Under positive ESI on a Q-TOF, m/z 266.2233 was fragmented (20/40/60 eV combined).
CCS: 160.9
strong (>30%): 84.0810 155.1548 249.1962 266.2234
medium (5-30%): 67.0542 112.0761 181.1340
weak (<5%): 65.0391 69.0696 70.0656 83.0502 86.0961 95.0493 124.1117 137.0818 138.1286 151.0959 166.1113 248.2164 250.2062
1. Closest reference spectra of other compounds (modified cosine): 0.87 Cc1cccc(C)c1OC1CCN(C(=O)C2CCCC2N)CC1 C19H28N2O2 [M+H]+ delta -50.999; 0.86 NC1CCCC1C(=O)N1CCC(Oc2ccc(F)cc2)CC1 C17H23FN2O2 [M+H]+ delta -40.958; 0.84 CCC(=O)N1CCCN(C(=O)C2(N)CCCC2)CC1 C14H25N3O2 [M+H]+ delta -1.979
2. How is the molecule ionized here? [M+H]+
3. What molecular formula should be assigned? C15H27N3O
4. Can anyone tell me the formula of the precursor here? C15H28N3O+
5. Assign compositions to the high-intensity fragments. 249.1962 C15H25N2O+, 181.1340 C10H17N2O+, 155.1548 C9H19N2+, 112.0761 C6H10NO+, 95.0493 C6H7O+, 86.0961 C5H12N+, 84.0810 C5H10N+, 67.0542 C5H7+
6. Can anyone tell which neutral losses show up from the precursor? H3N (ammonia) to 249.1962
7. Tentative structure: C1CCC(C(=O)N2CCC(CN3CCCC3)C2)C1N
8. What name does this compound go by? 2-{3-[(pyrrolidin-1-yl)methyl]pyrrolidine-1-carbonyl}cyclopentan-1-amine
